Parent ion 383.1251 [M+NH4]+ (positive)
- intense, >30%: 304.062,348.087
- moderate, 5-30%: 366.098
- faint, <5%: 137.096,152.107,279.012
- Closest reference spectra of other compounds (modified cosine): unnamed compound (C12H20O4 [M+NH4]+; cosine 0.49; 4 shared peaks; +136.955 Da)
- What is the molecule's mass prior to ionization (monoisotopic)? 365.0909
- What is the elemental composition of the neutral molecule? C15H18F3NO4S
- Identify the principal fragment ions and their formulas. 366.098 C15H19F3NO4S+; 348.087 C15H17F3NO3S+; 304.062 C13H13F3NO2S+; 152.107 C9H14NO+; 137.096 C9H13O+
- Instrument: Orbitrap ID-X
- Energy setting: NCE 20%
